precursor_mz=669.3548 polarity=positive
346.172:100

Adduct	[2M+Na]+
Neutral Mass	323.1821
Formula	C14H24F3N3O2
Precursor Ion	C28H48F6N6NaO4+
Rdbe	3
Instrument	Bruker timsTOF Pro 2
Collision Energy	20 eV
Ccs	248.5
